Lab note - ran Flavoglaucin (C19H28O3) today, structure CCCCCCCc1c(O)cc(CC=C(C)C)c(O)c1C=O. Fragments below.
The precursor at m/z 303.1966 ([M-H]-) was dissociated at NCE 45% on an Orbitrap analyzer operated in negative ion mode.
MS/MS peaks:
(204.079 999) / (275.200 318) / (219.138 292) / (149.024 281) / (163.040 216) / (121.030 164) / (135.045 110) / (125.024 87) / (176.084 70) / (218.094 57) / (274.193 50) / (220.146 42) / (189.055 32) / (303.195 29) / (175.040 24) / (248.141 23) / (206.131 21)
